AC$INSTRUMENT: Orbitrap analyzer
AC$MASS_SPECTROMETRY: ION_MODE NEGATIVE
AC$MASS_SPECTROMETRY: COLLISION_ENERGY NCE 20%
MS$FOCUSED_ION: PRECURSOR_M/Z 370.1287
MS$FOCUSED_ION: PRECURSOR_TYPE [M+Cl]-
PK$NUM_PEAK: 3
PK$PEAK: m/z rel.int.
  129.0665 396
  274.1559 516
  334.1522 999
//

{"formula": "C15H21N5O4", "smiles": "NC(=O)C1CN(C(=O)Nc2ccc(N3CCOCC3)nc2)CCO1"}
